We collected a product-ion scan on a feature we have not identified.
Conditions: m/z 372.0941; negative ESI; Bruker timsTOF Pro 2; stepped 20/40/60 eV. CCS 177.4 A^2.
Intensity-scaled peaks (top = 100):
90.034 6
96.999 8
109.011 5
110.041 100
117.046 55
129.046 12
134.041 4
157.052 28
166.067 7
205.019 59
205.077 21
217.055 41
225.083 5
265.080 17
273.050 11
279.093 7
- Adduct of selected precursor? [M-H]-
- Ion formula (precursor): C17H15FN5O2S-
- So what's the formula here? C17H16FN5O2S
- In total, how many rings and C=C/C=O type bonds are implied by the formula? 12
- Structural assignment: CC(C(=O)Nc1ccccc1F)S(=O)Cc1nnnn1-c1ccccc1
